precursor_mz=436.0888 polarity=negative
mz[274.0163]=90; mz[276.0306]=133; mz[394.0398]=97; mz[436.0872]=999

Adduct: [M-H]-
Candidate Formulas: C15H15F4N5O6 (+0.5 ppm), C20H23NO6S2 (-1.4 ppm), C20H18ClF2N3O4 (+1.6 ppm), C11H22F6N3O4PS (-2.8 ppm), C14H18F6N3O4P (+5.0 ppm); 130 CHNOPSFCl formulas within 5 ppm
Formula: C20H23NO6S2
Precursor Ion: C20H22NO6S2-
Smiles: CC(C)Oc1ccccc1NC(=O)c1ccc(S(=O)(=O)C2CCS(=O)(=O)C2)cc1
Instrument: Orbitrap ID-X
Collision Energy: 20% (normalized)
